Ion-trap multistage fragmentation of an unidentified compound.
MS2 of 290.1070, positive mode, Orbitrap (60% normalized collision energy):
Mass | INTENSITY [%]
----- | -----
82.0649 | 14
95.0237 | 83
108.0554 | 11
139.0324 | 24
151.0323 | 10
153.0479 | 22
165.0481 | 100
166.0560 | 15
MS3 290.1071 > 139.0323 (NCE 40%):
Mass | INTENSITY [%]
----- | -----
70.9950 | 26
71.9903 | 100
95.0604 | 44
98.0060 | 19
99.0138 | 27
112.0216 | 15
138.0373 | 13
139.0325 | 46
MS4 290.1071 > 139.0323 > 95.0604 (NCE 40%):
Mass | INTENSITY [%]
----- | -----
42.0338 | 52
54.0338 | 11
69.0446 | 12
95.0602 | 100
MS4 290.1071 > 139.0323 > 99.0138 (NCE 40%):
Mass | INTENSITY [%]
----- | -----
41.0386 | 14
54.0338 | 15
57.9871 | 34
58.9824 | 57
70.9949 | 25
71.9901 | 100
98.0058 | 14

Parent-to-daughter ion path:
C13H16N5OS+ -(C7H9N3O)-> C6H7N2S+ -(CS)-> C5H7N2+
C13H16N5OS+ -(C7H9N3O)-> C6H7N2S+ -(C2H2N)-> C4H5NS+
adduct: [M+H]+
formula: C13H15N5OS
smiles: c1c(C)sc2nc(C)c(CN(C)C(=O)c3cn[nH]c3)n12
